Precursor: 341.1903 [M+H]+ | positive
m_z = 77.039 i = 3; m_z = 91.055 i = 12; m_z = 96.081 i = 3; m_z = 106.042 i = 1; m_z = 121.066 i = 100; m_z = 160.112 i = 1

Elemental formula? C17H28N2O3S. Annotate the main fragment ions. 121.066 C8H9O+, 91.055 C7H7+, 77.039 C6H5+. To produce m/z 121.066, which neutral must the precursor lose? C9H20N2O2S. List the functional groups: methoxy, tertiary amine, sulfonamide, benzene ring, piperidine. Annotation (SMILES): COc1cccc(CN2CCCC(CNS(=O)(=O)C(C)C)C2)c1. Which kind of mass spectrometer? Bruker timsTOF Pro 2. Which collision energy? 40 eV. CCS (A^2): 181.8.
